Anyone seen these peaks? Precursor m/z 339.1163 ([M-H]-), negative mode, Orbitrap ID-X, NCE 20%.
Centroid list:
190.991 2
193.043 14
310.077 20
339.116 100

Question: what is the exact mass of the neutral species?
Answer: 340.1245
Question: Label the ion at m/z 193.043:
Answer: C9H9N2OS-
Question: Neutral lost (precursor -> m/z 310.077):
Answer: C2H5
Question: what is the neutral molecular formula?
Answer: C19H20N2O2S
Question: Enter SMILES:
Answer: CCOc1ccc2nc(NC(=O)C(CC)c3ccccc3)sc2c1
